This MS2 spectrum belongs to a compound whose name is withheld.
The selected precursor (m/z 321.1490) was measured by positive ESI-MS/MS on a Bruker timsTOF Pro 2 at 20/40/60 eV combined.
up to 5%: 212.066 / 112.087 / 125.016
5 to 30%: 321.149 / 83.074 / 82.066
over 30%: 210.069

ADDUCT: [M+H]+
FORMULA: C16H21ClN4O
NAME: 3-{[3-(2-chlorophenoxy)pyrrolidin-1-yl]methyl}-5-ethyl-4-methyl-4H-1,2,4-triazole
SMILES: n1nc(CN2CCC(Oc3ccccc3Cl)C2)n(C)c1CC
